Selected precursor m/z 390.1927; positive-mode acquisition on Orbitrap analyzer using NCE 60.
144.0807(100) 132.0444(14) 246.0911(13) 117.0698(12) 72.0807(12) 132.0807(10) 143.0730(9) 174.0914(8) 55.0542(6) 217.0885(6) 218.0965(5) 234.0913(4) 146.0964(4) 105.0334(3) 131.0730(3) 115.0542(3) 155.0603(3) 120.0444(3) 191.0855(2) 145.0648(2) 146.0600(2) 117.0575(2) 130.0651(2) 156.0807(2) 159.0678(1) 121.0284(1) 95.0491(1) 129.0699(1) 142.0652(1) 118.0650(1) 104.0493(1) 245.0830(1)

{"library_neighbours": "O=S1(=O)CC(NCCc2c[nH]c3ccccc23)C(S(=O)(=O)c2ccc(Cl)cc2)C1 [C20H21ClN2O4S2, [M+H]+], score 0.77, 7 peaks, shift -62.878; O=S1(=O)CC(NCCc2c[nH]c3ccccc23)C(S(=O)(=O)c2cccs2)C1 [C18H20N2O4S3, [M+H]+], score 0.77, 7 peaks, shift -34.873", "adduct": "[M+H]+", "formula": "C22H23N5O2", "fragments": "144.0807 C10H10N+, 132.0807 C9H10N+, 72.0807 C4H10N+", "class": "Organoheterocyclic compounds > Benzo-1,2,3-triazines", "smiles": "CC(C)C(C(=O)NCCc1c[nH]c2ccccc12)n1nnc2ccccc2c1=O", "name": "EiM07-17983"}
